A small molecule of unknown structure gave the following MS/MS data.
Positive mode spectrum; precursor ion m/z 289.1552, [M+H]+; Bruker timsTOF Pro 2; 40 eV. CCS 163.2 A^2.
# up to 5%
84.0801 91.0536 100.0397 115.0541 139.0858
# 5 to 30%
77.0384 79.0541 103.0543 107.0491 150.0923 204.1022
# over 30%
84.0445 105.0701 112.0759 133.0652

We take [M+H]+, so the intact neutral weighs 289.1552 - 1.0073 = 288.1479 Da.
We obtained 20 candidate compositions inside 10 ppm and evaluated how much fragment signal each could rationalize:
C9H20N8OS -0.5 ppm, 99%
C16H20N2O3 +1.8 ppm, 100%
C10H21N6O2P +5.4 ppm, 99%
C9H17FN8O2 +7.2 ppm, 99%
Parsimony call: C16H20N2O3 (+1.8 ppm, RDBE 8) beats C9H20N8OS, which covers the fragments equally but needs more heteroatom kinds.
Peak-by-peak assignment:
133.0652 C9H9O+, loss of C7H12N2O2
112.0759 C6H10NO+, loss of C10H11NO2
107.0491 C7H7O+, loss of C9H14N2O2
105.0701 C8H9+, loss of C8H12N2O3
84.0445 C4H6NO+, loss of C12H15NO2
Annotated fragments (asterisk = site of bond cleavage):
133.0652 *C1COc2ccccc2C1
112.0759 *C1CC(=O)N(CC)C1
The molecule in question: N-(3,4-dihydro-2H-1-benzopyran-3-yl)-1-ethyl-5-oxopyrrolidine-3-carboxamide (C16H20N2O3), SMILES CCN1CC(C(=O)NC2COc3ccccc3C2)CC1=O.
